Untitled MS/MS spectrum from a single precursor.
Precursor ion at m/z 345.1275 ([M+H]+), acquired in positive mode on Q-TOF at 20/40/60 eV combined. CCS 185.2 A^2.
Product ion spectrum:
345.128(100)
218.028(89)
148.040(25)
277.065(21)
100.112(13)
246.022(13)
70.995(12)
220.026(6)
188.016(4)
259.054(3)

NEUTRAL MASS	344.1195
PRECURSOR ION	C18H21N2O3S+
FORMULA	C18H20N2O3S
RDBE	10
SMILES	CN(C(=O)Cc1csc(-c2ccc3c(c2)OCO3)n1)C1CCCC1
NAME	2-[2-(1,3-dioxaindan-5-yl)-1,3-thiazol-4-yl]-N-cyclopentyl-N-methylacetamide
